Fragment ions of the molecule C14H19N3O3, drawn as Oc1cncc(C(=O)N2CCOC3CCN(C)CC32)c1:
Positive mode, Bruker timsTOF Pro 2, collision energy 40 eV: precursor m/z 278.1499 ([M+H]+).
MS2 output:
mz,intensity,formula
70.065,5,C4H8N+
80.050,4,C5H6N+
81.057,4,C5H7N+
84.081,6,C5H10N+
94.029,75,C5H4NO+
94.065,9,C6H8N+
96.081,49,C6H10N+
98.096,3,C6H12N+
111.092,3,C6H11N2+
114.091,7,C6H12NO+
122.024,100,C6H4NO2+
124.040,4,C6H6NO2+
143.072,8,
156.081,36,
156.127,3,C8H16N2O+
157.134,5,C8H17N2O+
165.066,57,C8H9N2O2+
166.050,7,C8H8NO3+
235.109,4,C12H15N2O3+
278.149,6,C14H20N3O3+
